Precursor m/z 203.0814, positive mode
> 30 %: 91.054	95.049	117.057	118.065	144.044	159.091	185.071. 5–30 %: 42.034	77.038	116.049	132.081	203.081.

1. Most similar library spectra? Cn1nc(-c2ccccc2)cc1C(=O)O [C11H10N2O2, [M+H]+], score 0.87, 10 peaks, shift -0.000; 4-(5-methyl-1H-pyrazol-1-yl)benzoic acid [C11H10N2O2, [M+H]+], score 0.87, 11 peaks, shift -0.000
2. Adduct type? [M+H]+
3. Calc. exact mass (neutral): 202.0742
4. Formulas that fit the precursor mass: C11H10N2O2 (-0.5 ppm), C8H14ClF3 (+2.5 ppm), C6H11ClN6 (+3.7 ppm)
5. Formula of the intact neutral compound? C11H10N2O2
6. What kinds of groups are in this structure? carboxylic acid; benzene ring; pyrazole
7. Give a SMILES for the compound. Cc1nn(-c2ccccc2)cc1C(=O)O
8. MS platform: Orbitrap ID-X
9. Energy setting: 45% (normalized)
